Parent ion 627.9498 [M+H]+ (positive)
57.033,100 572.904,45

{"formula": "C24H17BrCl2FN3O5S", "fragments": "57.033 C3H5O+", "smiles": "CCC(=O)NS(=O)(=O)c1ccc(NC(=O)Cc2ccc(Br)c(Oc3cc(Cl)cc(C#N)c3)c2F)c(Cl)c1", "name": "Elsulfavirine", "instrument": "Orbitrap ID-X", "collision_energy": "NCE 15%"}
